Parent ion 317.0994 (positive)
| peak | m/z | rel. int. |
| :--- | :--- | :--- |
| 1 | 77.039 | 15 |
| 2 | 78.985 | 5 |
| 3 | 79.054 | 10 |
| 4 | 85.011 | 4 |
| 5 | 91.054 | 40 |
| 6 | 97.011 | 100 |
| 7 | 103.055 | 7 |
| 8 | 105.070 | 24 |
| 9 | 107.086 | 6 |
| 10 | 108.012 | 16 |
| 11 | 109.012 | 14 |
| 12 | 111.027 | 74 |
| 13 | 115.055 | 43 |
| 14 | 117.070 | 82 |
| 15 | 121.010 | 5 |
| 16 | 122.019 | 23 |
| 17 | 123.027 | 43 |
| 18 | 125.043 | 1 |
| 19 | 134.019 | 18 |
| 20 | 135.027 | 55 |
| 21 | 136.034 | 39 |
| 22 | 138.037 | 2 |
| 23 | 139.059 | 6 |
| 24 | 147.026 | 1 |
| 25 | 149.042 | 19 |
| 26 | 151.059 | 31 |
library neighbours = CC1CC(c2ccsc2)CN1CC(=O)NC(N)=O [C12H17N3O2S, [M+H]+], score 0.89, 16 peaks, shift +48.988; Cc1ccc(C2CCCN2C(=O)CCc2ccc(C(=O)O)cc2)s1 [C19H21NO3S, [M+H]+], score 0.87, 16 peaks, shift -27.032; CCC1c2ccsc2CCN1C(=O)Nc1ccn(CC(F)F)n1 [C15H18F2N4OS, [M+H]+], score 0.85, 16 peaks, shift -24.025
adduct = [M+H]+
formula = C13H20N2O3S2
fragments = 136.034 C8H8S+, 135.027 C8H7S+, 123.027 C7H7S+, 111.027 C6H7S+, 97.011 C5H5S+
smiles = CCC1c2ccsc2CCN1C(=O)CCNS(C)(=O)=O
name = N-(3-{4-ethyl-4H,5H,6H,7H-thieno[3,2-c]pyridin-5-yl}-3-oxopropyl)methanesulfonamide
instrument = Bruker timsTOF Pro 2
collision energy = 60 eV
ccs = 170.4
